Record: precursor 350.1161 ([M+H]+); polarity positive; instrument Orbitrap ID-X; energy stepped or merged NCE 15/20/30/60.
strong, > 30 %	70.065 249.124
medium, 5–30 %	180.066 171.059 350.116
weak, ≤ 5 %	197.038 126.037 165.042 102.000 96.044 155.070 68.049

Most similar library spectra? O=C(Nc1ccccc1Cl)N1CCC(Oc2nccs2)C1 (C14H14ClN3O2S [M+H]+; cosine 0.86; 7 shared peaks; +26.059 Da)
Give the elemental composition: C16H19N3O4S
Which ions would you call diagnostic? 70.065 = pyrrolinium (proline/pyrrolidine immonium)
Key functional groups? methoxy, urea, benzene ring, pyrrolidine, thiazole
Any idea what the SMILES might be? COc1cc(NC(=O)N2CCC(Oc3nccs3)C2)cc(OC)c1
